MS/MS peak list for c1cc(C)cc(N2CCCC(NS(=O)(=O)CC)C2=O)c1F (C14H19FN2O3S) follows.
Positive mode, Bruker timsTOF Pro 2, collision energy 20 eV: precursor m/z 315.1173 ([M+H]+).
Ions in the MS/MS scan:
strong (>30%): 178.1037 221.1090 315.1183
medium (5-30%): 70.0654 162.0592 205.1145 223.1254 269.0764 297.1071
weak (<5%): 193.1145
CCS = 168.6
